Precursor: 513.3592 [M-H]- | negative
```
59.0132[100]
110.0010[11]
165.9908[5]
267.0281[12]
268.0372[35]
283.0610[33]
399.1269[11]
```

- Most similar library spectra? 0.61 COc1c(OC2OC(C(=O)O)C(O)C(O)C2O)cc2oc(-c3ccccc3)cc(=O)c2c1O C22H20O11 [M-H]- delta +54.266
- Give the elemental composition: C32H50O5
- Formula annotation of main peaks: 110.0010 C5H2O3-, 59.0132 C2H3O2-
- Chemical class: Lipids and lipid-like molecules / Prenol lipids
- Compound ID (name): 3-O-acetyl-11-hydroxy-beta-boswellic acid
- Suggested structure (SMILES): CC(=O)OC1CCC2(C)C(CCC3(C)C2C(O)C=C2C4C(C)C(C)CCC4(C)CCC23C)C1(C)C(=O)O
- In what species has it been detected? Boswellia sacra
- Instrument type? Orbitrap ID-X, MSn scans merged into one pseudo-MS2
- Collision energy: merged NCE 20/30/40/60
